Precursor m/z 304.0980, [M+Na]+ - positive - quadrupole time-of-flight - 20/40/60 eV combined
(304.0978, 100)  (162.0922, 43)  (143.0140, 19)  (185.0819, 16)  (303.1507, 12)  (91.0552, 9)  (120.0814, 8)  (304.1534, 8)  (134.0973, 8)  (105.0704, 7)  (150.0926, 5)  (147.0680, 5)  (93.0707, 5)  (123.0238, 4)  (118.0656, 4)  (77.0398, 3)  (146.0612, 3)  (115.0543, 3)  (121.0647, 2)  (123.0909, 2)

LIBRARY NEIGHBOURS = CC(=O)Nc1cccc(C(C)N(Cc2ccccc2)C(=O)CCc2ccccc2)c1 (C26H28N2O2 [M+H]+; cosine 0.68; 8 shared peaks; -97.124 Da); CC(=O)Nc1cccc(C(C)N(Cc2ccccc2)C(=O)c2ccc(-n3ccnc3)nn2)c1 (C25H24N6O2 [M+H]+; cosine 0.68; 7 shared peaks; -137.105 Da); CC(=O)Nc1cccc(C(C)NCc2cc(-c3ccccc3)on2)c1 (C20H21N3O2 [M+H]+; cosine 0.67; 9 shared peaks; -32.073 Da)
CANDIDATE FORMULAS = C14H19NO3S (+0.8 ppm), C12H21F2NS2 (+1.5 ppm), C15H12FN5 (+3.9 ppm); 22 CHNOPSFCl formulas within 10 ppm
FORMULA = C14H19NO3S
PRECURSOR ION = C14H19NNaO3S+
FRAGMENTS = 185.0819 C10H12NNaO+, 162.0922 C10H12NO+, 143.0140 C4H8NaO2S+
DIAGNOSTIC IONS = 77.0398 = phenyl
SMILES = Cc1cc(C)c2c(c1)N(S(=O)(=O)C1(C)CC1)CCO2
